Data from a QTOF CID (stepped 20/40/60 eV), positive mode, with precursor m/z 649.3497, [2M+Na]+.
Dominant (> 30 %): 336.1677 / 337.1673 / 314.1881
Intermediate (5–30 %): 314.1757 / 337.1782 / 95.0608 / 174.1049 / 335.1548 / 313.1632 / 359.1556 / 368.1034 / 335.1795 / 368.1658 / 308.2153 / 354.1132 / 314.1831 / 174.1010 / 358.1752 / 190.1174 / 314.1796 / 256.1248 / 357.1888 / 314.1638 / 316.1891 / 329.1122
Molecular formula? C18H23N3O2
Rings/DBs: 9
Functional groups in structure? amide; alcohol; benzene ring; pyrrolidine; pyrazole
Propose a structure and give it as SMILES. Cc1cc(C)n(Cc2ccc(C(=O)N3CCC(CO)C3)cc2)n1
Compound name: (1-{4-[(3,5-dimethyl-1H-pyrazol-1-yl)methyl]benzoyl}pyrrolidin-3-yl)methanol
